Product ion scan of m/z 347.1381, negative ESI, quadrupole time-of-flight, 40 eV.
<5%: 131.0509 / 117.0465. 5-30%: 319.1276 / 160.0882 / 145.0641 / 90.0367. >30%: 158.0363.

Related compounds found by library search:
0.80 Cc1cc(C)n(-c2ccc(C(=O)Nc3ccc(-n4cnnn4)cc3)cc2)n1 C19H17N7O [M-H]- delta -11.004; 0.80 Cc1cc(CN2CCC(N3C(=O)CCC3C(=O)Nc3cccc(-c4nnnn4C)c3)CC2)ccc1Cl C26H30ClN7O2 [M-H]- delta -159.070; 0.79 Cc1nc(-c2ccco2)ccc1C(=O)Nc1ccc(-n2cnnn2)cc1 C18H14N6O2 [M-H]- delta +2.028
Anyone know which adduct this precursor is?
[M-H]-
Formula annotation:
C17H16N8O
Give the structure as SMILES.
Cc1cc(C(=O)Nc2cccc(-n3cnnn3)c2)c2c(C)nn(C)c2n1
